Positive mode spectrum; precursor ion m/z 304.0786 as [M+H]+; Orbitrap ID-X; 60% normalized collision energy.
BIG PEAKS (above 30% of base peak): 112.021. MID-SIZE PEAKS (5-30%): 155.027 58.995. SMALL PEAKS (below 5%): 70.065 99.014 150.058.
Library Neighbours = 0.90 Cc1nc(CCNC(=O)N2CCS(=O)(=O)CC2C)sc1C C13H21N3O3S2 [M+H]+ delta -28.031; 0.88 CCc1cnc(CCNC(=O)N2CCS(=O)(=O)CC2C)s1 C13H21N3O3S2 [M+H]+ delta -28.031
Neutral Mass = 303.0711
Formula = C11H17N3O3S2
Fragments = 155.027 C6H7N2OS+; 112.021 C5H6NS+; 58.995 C2H3S+
Rdbe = 5
Smiles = CC1CS(=O)(=O)CCN1C(=O)NCCc1nccs1
